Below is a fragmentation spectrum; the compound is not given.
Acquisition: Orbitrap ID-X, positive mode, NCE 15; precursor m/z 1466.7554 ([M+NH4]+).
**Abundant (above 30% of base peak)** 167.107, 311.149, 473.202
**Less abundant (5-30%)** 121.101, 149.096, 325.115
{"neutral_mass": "1448.7188", "precursor_ion": "C70H116NO31+", "formula": "C70H112O31", "rdbe": "15", "smiles": "C1(OC2C(O)C(CO)OC(OC3C(O)C(CO)OC(OC4C(O)C(COC(=O)C(C)=CCCC(C)(O)C=C)OC(OC5CCC6(C)C(CCC7(C)C6CC=C6C8CC(C)(C)C(O)CC8(C(=O)O)CCC67C)C5(C)C)C4O)C3O)C2O)OC(COC2OC(CO)C(O)C(O)C2O)C(O)C(O)C1O"}
